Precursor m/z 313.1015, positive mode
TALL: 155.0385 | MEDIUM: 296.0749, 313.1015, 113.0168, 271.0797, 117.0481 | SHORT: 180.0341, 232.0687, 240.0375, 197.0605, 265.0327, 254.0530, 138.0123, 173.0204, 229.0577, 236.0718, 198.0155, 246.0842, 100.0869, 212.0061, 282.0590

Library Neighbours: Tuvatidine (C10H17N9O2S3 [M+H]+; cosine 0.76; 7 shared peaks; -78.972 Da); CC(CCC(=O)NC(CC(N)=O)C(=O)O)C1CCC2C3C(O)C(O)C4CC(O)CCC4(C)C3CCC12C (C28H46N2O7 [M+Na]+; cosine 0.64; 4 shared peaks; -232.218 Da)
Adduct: [M+H]+
Formula: C10H16N8S2
Fragments: 296.0749 C10H14N7S2+; 271.0797 C9H15N6S2+; 265.0327 C9H9N6S2+; 240.0375 C8H10N5S2+; 232.0687 C7H14N5S2+; 155.0385 C5H7N4S+; 117.0481 C4H9N2S+; 113.0168 C4H5N2S+
Class: Azoles / Thiazoles
Smiles: N#CNC(=NC)NCCSCc1csc(N=C(N)N)n1
Name: Tiotidine
Instrument: Orbitrap ID-X
Collision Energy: NCE 20%
